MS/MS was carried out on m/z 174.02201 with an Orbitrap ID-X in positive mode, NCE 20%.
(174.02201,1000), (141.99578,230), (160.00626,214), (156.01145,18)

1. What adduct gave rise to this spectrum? [M+H]+
2. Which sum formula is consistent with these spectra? C6H7NO3S
3. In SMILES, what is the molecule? c1(C(=O)O)csc(COC)n1
